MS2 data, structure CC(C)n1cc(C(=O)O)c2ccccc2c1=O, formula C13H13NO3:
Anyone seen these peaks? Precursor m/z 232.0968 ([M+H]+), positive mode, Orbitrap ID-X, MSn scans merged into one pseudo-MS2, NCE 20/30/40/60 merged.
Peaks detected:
big peaks [> 30 %] | 89.0385, 172.0392, 190.0497
mid-size peaks [5–30 %] | 116.0494, 128.0494, 144.0443, 146.0600, 162.0549, 232.0966
small peaks [≤ 5 %] | 75.0228, 91.0541, 117.0334
